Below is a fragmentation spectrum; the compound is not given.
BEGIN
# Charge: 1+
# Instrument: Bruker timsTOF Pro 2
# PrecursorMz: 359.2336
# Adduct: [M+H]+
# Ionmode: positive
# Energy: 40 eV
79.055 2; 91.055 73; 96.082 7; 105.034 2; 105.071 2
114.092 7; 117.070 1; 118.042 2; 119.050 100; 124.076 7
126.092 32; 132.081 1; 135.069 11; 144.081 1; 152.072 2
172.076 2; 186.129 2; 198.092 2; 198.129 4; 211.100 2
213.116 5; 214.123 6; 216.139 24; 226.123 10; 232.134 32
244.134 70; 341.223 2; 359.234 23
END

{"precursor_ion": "C21H31N2O3+", "fragments": "244.134 C15H18NO2+; 232.134 C14H18NO2+; 126.092 C7H12NO+; 119.050 C8H7O+; 91.055 C7H7+", "formula": "C21H30N2O3", "rdbe": "8", "smiles": "O=C(c1ccc(CN2CCC(CO)CC2)cc1)N1CCCC2COCC21"}
